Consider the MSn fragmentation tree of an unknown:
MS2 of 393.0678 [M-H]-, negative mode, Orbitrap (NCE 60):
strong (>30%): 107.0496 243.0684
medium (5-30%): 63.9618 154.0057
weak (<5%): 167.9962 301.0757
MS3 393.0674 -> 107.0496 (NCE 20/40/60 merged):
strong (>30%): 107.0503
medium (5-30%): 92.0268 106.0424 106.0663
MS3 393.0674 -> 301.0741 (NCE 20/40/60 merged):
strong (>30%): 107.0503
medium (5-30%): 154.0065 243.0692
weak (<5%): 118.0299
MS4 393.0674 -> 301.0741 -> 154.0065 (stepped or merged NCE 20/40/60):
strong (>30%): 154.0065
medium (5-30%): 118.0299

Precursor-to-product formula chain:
C18H18ClN2O4S- -(C11H11ClN2O3S)-> C7H7O-
C18H18ClN2O4S- -(C2H4O2S)-> C16H14ClN2O2- -(C9H9NO)-> C7H5ClNO-
formula: C18H19ClN2O4S
smiles: Cc1cccc(OCC(=O)Nc2ccc(Cl)c(N3CCCS3(=O)=O)c2)c1
